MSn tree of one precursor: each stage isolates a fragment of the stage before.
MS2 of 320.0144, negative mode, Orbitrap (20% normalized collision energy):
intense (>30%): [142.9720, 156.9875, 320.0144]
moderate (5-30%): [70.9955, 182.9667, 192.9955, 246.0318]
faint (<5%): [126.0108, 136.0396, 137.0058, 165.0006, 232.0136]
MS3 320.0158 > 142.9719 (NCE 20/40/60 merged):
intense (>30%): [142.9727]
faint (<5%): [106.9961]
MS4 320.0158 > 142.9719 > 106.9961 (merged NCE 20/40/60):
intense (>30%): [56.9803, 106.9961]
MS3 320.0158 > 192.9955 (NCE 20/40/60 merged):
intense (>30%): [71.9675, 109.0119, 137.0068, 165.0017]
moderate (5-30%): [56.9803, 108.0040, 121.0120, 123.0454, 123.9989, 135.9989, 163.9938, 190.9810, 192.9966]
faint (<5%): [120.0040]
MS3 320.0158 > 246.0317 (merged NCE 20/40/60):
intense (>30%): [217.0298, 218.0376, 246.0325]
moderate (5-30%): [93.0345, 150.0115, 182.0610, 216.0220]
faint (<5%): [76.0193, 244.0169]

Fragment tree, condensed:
C15H11ClNO3S- -(C9H7NO3)-> C6H4ClS- -(ClH)-> C6H3S-
C15H11ClNO3S- -(C6H6ClN)-> C9H5O3S-
adduct: [M-H]-
formula: C15H12ClNO3S
name: N-(1,3-benzodioxol-5-yl)-2-[(4-chlorophenyl)sulfanyl]acetamide
smiles: O=C(CSc1ccc(Cl)cc1)Nc1ccc2c(c1)OCO2
